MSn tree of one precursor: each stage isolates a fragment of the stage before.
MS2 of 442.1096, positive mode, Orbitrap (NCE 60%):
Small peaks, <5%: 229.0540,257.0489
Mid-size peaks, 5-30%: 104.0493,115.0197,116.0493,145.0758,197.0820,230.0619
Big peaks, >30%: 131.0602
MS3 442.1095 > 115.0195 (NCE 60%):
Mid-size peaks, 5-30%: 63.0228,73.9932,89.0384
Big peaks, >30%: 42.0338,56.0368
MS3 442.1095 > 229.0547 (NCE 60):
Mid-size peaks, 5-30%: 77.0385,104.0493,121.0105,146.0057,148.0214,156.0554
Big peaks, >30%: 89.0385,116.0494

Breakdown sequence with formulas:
C21H21ClN5O2S+ -(C10H12ClNO2)-> C11H9N4S+
{"adduct": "[M+H]+", "formula": "C21H20ClN5O2S", "smiles": "Cc1cc(C)c(OCC(=O)NCc2ccc(-c3nn4c(C)nnc4s3)cc2)c(Cl)c1", "name": "2-(2-chloro-4,6-dimethylphenoxy)-N-[4-(3-methyl[1,2,4]triazolo[3,4-b][1,3,4]thiadiazol-6-yl)benzyl]acetamide"}
